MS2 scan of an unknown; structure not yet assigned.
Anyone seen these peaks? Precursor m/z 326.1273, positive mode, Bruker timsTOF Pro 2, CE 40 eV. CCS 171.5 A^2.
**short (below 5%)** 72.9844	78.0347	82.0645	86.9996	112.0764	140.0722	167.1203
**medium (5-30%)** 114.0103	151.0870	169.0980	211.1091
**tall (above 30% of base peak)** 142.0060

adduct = [M+H]+
formula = C15H20ClN3O3
smiles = CC(=O)N1CCOC2CCN(C(=O)c3cc(Cl)cn3C)CC21
name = 1-[6-(4-chloro-1-methyl-1H-pyrrole-2-carbonyl)-octahydro-2H-pyrido[4,3-b][1,4]oxazin-4-yl]ethan-1-one
